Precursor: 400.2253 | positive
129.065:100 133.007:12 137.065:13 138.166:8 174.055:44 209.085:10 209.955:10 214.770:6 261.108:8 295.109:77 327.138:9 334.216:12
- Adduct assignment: [M+NH4]+
- Mass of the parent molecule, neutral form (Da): 382.1904
- Formulas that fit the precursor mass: C20H31O5P (+1.5 ppm), C17H32F2N2OS2 (-2.5 ppm), C19H27FN2O5 (+2.8 ppm); 71 CHNOPSFCl formulas within 10 ppm
- What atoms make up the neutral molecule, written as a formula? C19H27FN2O5
- Structure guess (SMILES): COC(C)(C(=O)NCC1(O)CN(C(=O)OC(C)(C)C)C1)c1ccccc1F
- Instrument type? Bruker timsTOF Pro 2
- Which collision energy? 20/40/60 eV combined
- Collision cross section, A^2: 276.2
